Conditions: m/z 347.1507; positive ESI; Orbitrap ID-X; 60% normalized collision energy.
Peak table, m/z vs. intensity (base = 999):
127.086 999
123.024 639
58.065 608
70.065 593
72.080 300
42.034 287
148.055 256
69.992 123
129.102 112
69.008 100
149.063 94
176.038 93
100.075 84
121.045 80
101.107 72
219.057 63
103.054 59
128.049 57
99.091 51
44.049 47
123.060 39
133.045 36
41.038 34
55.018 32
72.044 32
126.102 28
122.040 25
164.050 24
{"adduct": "[M+H]+", "formula": "C17H19FN4O3", "smiles": "Cc1c(NC(=O)N2CC(=O)N(C)C(C)C2)noc1-c1ccccc1F"}
